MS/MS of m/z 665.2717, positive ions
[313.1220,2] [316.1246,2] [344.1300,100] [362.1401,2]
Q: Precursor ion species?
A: [2M+Na]+
Q: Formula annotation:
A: C15H17F2N5O
Q: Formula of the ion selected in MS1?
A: C30H34F4N10NaO2+
Q: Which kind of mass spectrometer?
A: Bruker timsTOF Pro 2
Q: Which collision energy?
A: 20 eV
Q: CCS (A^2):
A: 247.7
